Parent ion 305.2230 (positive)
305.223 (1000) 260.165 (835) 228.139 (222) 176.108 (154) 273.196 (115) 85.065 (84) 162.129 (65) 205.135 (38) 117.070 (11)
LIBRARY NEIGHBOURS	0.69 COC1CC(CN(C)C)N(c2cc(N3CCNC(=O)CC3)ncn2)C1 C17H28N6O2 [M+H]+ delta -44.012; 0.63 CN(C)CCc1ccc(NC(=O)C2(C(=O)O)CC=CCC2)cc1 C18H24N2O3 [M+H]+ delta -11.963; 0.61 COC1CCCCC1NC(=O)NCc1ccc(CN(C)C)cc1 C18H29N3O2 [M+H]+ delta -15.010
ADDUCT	[M+H]+
FORMULA	C18H28N2O2
NEUTRAL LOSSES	CH4O (methanol) to 273.196, C2H7N (dimethylamine or ethylamine) to 260.165
GROUPS	amide; methoxy; tertiary amine; benzene ring
SMILES	COC1(CC(=O)NC(Cc2ccccc2)CN(C)C)CCC1
INSTRUMENT	Bruker timsTOF Pro 2
COLLISION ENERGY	20 eV
CCS	175.2
